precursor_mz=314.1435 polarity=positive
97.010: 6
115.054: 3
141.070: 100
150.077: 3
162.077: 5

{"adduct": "[M+H]+", "candidate_formulas": "C16H19N5S (+0.3 ppm), C12H24FNO5S (+1.0 ppm), C13H26ClFNO2P (-3.7 ppm), C14H26Cl2FNO (-4.2 ppm); 15 CHNOPSFCl formulas within 5 ppm", "formula": "C16H19N5S", "name": "3-[(1-methyl-1H-tetrazol-5-yl)sulfanyl]-N-(naphthalen-1-ylmethyl)propan-1-amine", "smiles": "C(CCSc1nnnn1C)NCc1cccc2ccccc12", "instrument": "Orbitrap ID-X", "collision_energy": "60% (normalized)"}
